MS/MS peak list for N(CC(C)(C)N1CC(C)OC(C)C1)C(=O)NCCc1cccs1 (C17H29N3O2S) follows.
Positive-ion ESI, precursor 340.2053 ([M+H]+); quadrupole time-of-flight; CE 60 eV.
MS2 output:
strong (>30%): 111.027 [C6H7S+]
medium (5-30%): 72.081 [C4H10N+] 98.097 [C6H12N+] 77.039
weak (<5%): 116.107 [C6H14NO+] 67.055 [C5H7+] 113.022 99.026 [C5H7S+]
CCS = 181.1
